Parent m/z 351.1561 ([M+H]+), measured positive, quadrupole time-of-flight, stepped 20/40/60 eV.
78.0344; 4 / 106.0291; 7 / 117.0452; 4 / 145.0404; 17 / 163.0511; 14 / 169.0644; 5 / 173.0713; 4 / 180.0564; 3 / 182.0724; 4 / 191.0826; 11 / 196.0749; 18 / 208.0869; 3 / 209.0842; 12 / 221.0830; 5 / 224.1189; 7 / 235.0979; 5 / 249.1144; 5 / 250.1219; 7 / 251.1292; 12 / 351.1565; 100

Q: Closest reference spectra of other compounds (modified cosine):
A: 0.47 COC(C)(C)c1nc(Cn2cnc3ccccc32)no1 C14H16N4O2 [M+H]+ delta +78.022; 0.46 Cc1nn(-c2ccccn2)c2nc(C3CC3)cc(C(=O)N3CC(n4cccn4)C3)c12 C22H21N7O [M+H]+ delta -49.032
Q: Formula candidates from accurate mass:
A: C18H18N6O2 (-0.9 ppm), C14H27Cl2F3N2 (-4.3 ppm), C12H20F2N6O4 (-7.4 ppm); 69 CHNOPSFCl formulas within 10 ppm
Q: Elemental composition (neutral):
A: C18H18N6O2
Q: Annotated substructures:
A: amide, pyridine, pyrrolidine
Q: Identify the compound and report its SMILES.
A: Cc1noc(-c2cccnc2NC2CCN(C(=O)c3ccncc3)C2)n1
Q: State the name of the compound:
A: 3-(3-methyl-1,2,4-oxadiazol-5-yl)-N-[1-(pyridine-4-carbonyl)pyrrolidin-3-yl]pyridin-2-amine
